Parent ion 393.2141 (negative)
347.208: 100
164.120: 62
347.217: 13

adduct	[M+HCOO]-
formula	C18H28N4O3
smiles	COC1CCCCN(CC(=O)N2CCC(c3cc(C)n[nH]3)CC2)C1=O
instrument	Bruker timsTOF Pro 2
collision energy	stepped 20/40/60 eV
ccs	194.2
